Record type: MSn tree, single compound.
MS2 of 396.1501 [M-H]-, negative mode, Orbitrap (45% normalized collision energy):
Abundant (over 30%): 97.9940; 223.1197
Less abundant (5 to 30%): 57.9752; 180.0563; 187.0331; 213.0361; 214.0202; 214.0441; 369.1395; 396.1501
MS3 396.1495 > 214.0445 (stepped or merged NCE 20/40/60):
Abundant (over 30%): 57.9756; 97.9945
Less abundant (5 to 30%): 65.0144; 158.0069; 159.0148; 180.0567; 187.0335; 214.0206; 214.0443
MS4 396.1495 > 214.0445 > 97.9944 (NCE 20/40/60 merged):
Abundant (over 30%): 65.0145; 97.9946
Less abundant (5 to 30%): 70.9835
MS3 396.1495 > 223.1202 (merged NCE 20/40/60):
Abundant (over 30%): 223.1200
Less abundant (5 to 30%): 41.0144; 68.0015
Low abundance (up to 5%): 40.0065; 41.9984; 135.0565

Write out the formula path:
C20H22N5O2S- -(C9H14N2O2)-> C11H8N3S- -(C8H6N)-> C3H2N2S-
Which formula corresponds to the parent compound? C20H23N5O2S. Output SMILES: CN(C)C(=O)N1CCC(C(=O)Nc2ncc(Cc3ccc(C#N)cc3)s2)CC1.
